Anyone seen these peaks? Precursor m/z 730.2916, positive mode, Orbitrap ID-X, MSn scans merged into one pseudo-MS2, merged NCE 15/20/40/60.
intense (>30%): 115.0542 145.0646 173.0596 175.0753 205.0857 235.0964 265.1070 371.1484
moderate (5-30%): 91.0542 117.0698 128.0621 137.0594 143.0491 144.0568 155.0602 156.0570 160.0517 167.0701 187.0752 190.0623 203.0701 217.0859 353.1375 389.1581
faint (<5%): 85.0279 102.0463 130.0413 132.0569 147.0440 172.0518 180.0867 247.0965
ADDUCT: [M+NH4]+
FORMULA: C33H44O17
FRAGMENTS: 265.1070 C14H17O5+; 235.0964 C13H15O4+; 205.0857 C12H13O3+; 175.0753 C11H11O2+; 145.0646 C10H9O+
CLASS: Lignans, neolignans and related compounds / Lignan glycosides
NP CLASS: Shikimates and Phenylpropanoids / Lignans
GROUPS: alcohol, methoxy, glycoside, benzene ring
NAME: (+)-Medioresinol Di-O-
SMILES: COc1cc(C2OCC3C(c4cc(OC)c(OC5OC(CO)C(O)C(O)C5O)c(OC)c4)OCC23)ccc1OC1OC(CO)C(O)C(O)C1O
